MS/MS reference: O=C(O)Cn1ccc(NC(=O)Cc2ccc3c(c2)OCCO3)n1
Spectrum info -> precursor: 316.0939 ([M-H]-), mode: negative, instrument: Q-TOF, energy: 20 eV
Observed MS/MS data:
272.104 100 C14H14N3O3-
192.066 50 C10H10NO3-
316.093 42 C15H14N3O5-
149.061 40 C9H9O2-
175.040 8 C10H7O3-
246.088 7 C12H12N3O3-
107.049 3 C7H7O-
123.045 3 C7H7O2-
Ion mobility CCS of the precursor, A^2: 179.0
